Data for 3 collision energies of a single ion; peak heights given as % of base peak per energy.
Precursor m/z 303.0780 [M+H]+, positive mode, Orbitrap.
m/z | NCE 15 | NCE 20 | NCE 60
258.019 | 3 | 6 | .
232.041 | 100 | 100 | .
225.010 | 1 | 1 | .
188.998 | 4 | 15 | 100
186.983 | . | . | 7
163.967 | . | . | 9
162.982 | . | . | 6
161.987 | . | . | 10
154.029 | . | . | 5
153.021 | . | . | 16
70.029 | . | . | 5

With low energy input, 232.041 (C9H12Cl2N3+) is the prominent product ion; with high energy input, 188.998 (C7H7Cl2N2+) is.
Q: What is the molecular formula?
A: C12H16Cl2N4O
Q: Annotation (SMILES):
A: CCNC(=O)N1CCN(c2ncc(Cl)cc2Cl)CC1
